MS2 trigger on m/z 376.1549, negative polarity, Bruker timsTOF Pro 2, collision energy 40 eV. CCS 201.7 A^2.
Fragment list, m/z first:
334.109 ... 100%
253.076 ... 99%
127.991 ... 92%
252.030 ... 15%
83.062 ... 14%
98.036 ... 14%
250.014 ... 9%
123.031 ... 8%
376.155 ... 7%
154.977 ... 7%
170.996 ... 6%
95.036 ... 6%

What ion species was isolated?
[M-H]-
Q: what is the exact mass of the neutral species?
377.1619
Note: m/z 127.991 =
C5H3ClNO-
Which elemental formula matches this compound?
C18H24ClN5O2
What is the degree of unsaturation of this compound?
9
Which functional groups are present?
amide; pyridine; aryl chloride
Translate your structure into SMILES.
C1CCCC(Oc2ncc(C(=O)NCc3nncn3C(C)C)cc2Cl)C1
